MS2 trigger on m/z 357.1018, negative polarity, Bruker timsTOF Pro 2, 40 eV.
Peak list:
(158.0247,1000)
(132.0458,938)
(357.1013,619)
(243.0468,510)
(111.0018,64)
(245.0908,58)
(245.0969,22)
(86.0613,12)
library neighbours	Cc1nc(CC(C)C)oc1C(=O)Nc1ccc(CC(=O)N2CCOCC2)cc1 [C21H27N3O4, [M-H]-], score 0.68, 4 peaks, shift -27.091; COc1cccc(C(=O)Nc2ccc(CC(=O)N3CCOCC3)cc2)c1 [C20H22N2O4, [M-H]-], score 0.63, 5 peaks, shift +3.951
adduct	[M-H]-
candidate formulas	C19H19ClN2O3 (+1.8 ppm), C15H17F3N4OS (+4.4 ppm), C11H20ClFN4O6 (+9.9 ppm); 105 CHNOPSFCl formulas within 10 ppm
formula	C19H19ClN2O3
smiles	O=C(Nc1ccc(CC(=O)N2CCOCC2)cc1)c1cccc(Cl)c1
name	3-chloro-N-{4-[2-(morpholin-4-yl)-2-oxoethyl]phenyl}benzamide
